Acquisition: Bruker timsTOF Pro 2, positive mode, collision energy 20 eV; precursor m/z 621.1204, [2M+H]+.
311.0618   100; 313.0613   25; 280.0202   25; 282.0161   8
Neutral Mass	310.0558
Formula	C12H14N4O2S2
